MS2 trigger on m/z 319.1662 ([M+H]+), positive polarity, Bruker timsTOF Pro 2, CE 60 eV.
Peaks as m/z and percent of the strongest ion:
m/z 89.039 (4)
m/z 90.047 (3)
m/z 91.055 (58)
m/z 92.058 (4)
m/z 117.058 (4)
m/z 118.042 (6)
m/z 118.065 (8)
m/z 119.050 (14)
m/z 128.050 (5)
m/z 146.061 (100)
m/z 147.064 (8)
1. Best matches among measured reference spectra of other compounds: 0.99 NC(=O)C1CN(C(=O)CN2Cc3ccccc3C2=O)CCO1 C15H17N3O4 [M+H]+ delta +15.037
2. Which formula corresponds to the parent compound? C17H22N2O4
3. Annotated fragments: 146.061 C9H8NO+, 119.050 C8H7O+, 91.055 C7H7+
4. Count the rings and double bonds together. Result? 8
5. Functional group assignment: amide; lactam; methoxy; benzene ring; morpholine
6. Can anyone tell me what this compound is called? 2-{2-[3-(2-methoxyethyl)morpholin-4-yl]-2-oxoethyl}-2,3-dihydro-1H-isoindol-1-one
7. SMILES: c1ccc2c(c1)CN(CC(=O)N1CCOCC1CCOC)C2=O
